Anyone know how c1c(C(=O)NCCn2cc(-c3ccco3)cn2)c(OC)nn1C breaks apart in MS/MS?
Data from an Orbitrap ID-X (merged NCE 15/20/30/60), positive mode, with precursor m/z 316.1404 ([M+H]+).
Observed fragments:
71.060 (11), 138.066 (5)
139.050 (100), 182.093 (83)
316.141 (37)
